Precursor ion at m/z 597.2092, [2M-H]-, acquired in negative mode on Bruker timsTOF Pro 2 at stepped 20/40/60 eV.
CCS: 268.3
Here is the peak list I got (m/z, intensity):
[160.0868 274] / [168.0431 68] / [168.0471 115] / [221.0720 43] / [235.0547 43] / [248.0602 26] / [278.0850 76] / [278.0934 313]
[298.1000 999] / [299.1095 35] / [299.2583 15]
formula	C16H14FN3O2
groups	amide; phenol; benzene ring; imidazole; aryl fluoride
smiles	CN(Cc1nc2ccccc2[nH]1)C(=O)c1ccc(O)cc1F
name	N-[(1H-1,3-benzodiazol-2-yl)methyl]-2-fluoro-4-hydroxy-N-methylbenzamide
